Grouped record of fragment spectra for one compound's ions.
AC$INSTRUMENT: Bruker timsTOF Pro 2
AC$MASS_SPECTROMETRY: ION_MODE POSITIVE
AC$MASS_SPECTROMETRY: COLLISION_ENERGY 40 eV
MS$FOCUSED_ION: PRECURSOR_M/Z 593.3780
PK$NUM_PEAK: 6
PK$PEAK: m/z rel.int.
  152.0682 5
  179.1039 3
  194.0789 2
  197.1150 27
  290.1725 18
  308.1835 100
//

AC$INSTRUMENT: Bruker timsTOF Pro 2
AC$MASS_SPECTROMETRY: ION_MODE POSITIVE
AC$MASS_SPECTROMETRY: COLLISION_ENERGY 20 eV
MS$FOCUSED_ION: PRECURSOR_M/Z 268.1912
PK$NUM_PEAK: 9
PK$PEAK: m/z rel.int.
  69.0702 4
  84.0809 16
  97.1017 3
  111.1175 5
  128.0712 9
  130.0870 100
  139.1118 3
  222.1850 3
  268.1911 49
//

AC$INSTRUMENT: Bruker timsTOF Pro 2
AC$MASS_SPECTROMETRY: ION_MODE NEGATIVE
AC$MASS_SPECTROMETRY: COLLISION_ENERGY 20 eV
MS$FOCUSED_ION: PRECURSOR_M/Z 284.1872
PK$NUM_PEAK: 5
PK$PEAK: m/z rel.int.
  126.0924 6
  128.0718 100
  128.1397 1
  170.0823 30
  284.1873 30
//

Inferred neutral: 285.1944 from 593.3780 as [2M+Na]+, 285.1945 from 268.1912 as [M+H-H2O]+, 285.1945 from 284.1872 as [M-H]-
Formula	C15H27NO4
Fragments	from the [M-H]- precursor, 170.0823 C8H12NO3-; 128.0718 C6H10NO2-; 126.0924 C7H12NO-
Smiles	CCCC(O)(CCC)CC(=O)N1CCCCC1C(=O)O
